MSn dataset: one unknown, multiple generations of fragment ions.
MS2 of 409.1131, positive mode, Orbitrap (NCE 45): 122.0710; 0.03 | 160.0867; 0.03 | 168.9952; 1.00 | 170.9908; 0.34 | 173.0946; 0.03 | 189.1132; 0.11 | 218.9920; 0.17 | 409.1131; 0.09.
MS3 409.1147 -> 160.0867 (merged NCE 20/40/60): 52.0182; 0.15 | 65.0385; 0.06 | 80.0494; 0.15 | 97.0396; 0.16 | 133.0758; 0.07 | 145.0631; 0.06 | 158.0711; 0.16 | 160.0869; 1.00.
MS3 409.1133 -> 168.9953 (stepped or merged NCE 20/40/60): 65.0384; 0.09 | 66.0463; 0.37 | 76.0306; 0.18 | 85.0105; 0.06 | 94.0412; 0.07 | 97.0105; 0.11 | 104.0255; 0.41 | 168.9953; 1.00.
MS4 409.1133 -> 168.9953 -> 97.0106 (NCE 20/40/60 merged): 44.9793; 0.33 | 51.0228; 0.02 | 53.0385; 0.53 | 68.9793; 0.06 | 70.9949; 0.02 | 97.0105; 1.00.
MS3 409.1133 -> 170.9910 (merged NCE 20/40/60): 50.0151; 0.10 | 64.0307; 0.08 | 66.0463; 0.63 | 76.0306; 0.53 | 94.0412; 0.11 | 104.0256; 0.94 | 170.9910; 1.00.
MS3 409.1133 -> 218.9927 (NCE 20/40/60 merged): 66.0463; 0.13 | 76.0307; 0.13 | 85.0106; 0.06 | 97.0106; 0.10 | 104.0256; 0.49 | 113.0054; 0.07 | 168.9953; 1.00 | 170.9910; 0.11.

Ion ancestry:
C18H19F2N4O3S+ -(C9H9F2NO3S)-> C9H10N3+
C18H19F2N4O3S+ -(C11H14F2N4)-> C7H5O3S+ -(C2O3)-> C5H5S+
C18H19F2N4O3S+ -(C11H15FN4O)-> C7H4FO2S+
C18H19F2N4O3S+ -(C10H14N4)-> C8H5F2O3S+
Adduct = [M+H]+
Formula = C18H18F2N4O3S
Smiles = c1(C(=O)N2CC3CN(c4cnccn4)CC3C2)ccccc1S(=O)(=O)C(F)F
